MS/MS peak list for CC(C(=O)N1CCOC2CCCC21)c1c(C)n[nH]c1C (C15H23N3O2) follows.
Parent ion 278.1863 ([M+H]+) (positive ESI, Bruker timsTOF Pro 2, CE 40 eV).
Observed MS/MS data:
82.0649 = 3 C5H8N+ / 83.0731 = 7 C5H9N+ /
123.0923 = 100 C7H11N2+ / 128.1076 = 8 C7H14NO+
CCS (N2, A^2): 172.1
